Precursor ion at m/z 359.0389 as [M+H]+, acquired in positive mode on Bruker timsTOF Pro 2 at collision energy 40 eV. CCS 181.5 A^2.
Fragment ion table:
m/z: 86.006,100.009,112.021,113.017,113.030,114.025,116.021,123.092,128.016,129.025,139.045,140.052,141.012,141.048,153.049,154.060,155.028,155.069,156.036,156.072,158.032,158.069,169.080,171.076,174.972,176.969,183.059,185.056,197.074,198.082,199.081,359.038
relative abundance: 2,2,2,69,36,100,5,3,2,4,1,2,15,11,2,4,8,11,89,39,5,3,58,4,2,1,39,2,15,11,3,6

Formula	C15H16Cl2N2O2S
Smiles	CC(C)(C)c1ncsc1NC(=O)COc1cc(Cl)ccc1Cl
